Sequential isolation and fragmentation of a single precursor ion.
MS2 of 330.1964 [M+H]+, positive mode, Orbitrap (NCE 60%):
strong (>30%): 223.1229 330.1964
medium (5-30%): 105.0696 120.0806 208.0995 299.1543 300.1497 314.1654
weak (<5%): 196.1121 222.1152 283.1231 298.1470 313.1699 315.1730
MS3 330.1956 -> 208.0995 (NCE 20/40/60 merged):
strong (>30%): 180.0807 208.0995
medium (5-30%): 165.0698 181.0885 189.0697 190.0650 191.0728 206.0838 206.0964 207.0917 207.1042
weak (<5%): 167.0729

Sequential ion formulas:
C22H24N3+ -(C8H12N)-> C14H12N2+
1. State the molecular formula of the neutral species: C22H23N3
2. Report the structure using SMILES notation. CC1=CC(=C(c2ccc(N)c(C)c2)c2ccc(N)c(C)c2)C=CC1=N
3. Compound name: new fuchsin free base
